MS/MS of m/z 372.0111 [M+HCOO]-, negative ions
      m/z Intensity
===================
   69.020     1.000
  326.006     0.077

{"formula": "C11H11BrFN5O", "fragments": "326.006 C11H10BrFN5O-; 69.020 CHN4-", "neutral_losses": "CH2O2 (formic acid from the adduct) to 326.006", "rdbe": "8", "smiles": "Cc1c(Br)cc(F)cc1C(=O)NCCn1ncnn1", "instrument": "Orbitrap ID-X", "collision_energy": "NCE 20%"}
